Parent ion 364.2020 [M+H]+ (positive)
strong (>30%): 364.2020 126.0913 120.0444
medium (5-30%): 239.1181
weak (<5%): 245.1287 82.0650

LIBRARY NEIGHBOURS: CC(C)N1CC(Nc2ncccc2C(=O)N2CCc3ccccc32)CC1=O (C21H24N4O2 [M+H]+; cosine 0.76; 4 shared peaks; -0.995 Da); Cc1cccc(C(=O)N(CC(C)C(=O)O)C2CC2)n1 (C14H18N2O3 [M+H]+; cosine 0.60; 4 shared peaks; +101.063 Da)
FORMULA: C22H25N3O2
SMILES: O=C(CCC1CCNC1)Nc1ccc(C(=O)N2CCc3ccccc32)cc1
INSTRUMENT: Orbitrap ID-X
COLLISION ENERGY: NCE 20%
